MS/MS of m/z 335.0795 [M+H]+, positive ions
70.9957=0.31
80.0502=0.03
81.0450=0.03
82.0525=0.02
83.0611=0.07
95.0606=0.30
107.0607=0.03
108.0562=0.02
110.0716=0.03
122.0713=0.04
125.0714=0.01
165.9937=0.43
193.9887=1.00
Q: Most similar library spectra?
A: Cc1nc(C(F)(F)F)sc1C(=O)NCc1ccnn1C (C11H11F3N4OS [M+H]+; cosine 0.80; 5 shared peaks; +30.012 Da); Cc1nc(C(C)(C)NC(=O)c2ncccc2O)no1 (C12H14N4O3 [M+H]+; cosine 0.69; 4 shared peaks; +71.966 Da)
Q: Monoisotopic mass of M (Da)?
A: 334.0711
Q: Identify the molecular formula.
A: C12H13F3N4O2S
Q: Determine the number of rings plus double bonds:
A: 7
Q: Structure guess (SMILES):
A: Cc1nc(C(F)(F)F)sc1C(=O)NC(CO)c1ccnn1C
Q: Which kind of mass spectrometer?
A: Bruker timsTOF Pro 2
Q: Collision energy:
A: 60 eV
